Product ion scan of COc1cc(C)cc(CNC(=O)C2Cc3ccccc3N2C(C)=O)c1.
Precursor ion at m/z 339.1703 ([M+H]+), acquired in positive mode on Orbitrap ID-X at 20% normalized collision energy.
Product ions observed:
high [> 30 %]: 118.0647 [C8H8N+]; 160.0753 [C10H10NO+]; 188.0703 [C11H10NO2+]
mid [5–30 %]: 135.0800 [C9H11O+]
